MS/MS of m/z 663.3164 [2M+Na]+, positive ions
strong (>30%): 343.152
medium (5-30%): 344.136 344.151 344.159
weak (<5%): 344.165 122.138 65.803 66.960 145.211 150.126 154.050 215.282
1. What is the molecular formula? C19H20N4O
2. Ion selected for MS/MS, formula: C38H40N8NaO2+
3. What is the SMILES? CN1C(=O)CC(CNCc2cccc(C#N)c2)C1c1ccncc1
4. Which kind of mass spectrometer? Bruker timsTOF Pro 2
5. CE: stepped 20/40/60 eV
6. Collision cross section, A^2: 268.6
